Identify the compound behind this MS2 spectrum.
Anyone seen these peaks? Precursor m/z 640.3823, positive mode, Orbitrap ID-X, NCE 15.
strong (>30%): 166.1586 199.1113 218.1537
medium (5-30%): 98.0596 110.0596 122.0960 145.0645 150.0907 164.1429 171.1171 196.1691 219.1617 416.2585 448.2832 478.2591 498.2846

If [M+H]+ is correct, the neutral compound is 640.3823 - 1.0073 = 639.3750 Da.
154 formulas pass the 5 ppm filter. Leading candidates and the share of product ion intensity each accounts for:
C34H53N7OS2 -0.4 ppm, 97%
C36H56F3NOS2 -0.8 ppm, 100%
C35H59Cl2N3OS -0.9 ppm, 97%
C37H53NO8 -3.3 ppm, 100%
Rather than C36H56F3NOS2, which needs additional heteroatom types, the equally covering C37H53NO8 is selected (-3.3 ppm, RDBE 12).
Peak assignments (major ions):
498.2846 C29H40NO6+, loss of C8H14O2
218.1537 C14H20NO+, loss of C23H34O7
196.1691 C12H22NO+, loss of C25H32O7
166.1586 C11H20N+, loss of C26H34O8
164.1429 C11H18N+, loss of C26H36O8
Compound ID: Moxidectin; molecular formula C37H53NO8; SMILES CON=C1CC2(CC3CC(CC=C(C)CC(C)C=CC=C4COC5C(O)C(C)=CC(C(=O)O3)C45O)O2)OC(C(C)=CC(C)C)C1C
Can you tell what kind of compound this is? Phenylpropanoids and polyketides > Macrolides and analogues > Milbemycins
